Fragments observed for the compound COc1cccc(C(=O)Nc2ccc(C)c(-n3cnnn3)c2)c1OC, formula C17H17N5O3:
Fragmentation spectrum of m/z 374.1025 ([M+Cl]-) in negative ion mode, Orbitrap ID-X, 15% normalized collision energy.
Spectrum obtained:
m_z: [44.9977, 324.1111, 338.1253]
rel: [15, 13, 100]
